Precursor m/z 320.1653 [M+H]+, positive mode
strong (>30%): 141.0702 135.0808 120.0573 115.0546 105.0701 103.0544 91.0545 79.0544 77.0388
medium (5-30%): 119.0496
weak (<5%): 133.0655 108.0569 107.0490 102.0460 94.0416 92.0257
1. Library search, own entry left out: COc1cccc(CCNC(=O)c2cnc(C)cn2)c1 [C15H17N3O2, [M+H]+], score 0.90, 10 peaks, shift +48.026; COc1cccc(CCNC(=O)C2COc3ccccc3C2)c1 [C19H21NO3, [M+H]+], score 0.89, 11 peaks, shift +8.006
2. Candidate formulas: C16H24F3NS (-0.4 ppm), C21H21NO2 (+2.5 ppm), C11H19F2N7O2 (+3.7 ppm), C16H19F2N5 (-8.9 ppm); 29 CHNOPSFCl formulas within 10 ppm
3. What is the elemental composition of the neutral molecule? C21H21NO2
4. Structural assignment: c1c(CC(=O)NCCc2ccc(OC)cc2)ccc2ccccc12
5. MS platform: Bruker timsTOF Pro 2
6. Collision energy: 60 eV
7. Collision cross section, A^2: 176.9
